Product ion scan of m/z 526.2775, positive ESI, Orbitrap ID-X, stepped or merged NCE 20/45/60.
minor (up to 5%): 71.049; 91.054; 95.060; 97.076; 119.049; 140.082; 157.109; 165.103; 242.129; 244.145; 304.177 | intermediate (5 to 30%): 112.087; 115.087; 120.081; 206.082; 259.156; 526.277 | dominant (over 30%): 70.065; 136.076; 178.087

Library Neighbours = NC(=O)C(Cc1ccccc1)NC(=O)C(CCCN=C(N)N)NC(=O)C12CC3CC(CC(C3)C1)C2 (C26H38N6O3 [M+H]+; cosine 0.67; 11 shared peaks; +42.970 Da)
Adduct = [M+H]+
Candidate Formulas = C26H35N7O5 (+0.5 ppm), C20H40ClF4N5O4 (-0.5 ppm), C20H40ClN7O7 (+4.7 ppm), C26H35F4N5O2 (-4.7 ppm); 102 CHNOPSFCl formulas within 5 ppm
Formula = C26H35N7O5
Smiles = CC(=O)NC(Cc1ccc(O)cc1)C(=O)NC(CCCN=C(N)N)C(=O)NC(Cc1ccccc1)C(N)=O
Name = DTP3
